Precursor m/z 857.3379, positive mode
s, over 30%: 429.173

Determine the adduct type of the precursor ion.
[2M+H]+
Neutral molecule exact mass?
428.1649
Formula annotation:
C25H21FN4O2
MS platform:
Bruker timsTOF Pro 2
Energy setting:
20 eV
CCS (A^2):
285.3
